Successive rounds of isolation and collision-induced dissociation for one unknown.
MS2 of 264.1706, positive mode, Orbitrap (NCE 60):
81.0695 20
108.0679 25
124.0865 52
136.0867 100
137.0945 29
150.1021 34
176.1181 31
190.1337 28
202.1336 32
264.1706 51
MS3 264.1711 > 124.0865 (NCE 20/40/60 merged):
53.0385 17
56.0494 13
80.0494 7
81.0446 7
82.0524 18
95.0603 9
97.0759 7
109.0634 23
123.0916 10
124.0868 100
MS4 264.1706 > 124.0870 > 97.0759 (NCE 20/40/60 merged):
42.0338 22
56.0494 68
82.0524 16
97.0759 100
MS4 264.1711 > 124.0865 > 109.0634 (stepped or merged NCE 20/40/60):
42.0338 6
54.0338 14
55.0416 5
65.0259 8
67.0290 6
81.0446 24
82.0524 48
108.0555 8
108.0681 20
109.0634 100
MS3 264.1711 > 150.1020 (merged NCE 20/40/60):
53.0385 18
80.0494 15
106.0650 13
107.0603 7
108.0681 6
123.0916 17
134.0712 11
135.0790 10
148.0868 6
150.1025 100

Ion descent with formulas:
C14H22N3O2+ -(C8H12O2)-> C6H10N3+ -(CHN)-> C5H9N2+
C14H22N3O2+ -(C8H12O2)-> C6H10N3+ -(CH3)-> C5H7N3+
C14H22N3O2+ -(C6H10O2)-> C8H12N3+
{"adduct": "[M+H]+", "formula": "C14H21N3O2", "smiles": "CCc1cc(N2CCCC(CCC(=O)O)C2)ncn1"}
